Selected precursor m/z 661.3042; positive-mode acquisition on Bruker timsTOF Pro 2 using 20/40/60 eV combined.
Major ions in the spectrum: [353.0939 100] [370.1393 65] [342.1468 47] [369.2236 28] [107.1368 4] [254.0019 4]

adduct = [2M+Na]+
formula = C18H22FNO3
